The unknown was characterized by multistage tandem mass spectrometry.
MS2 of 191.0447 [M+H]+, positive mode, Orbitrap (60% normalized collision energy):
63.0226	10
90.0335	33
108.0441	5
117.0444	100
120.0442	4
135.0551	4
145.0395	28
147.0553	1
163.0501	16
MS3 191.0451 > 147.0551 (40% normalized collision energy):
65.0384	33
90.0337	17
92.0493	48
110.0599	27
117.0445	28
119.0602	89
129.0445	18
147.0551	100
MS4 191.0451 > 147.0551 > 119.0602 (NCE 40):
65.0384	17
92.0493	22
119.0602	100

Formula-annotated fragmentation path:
C9H7N2O3+ -(CO2)-> C8H7N2O+ -(CO)-> C7H7N2+
Suggest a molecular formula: C9H6N2O3. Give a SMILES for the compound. O=C(O)c1ccc2c(=O)[nH]ccc2n1.
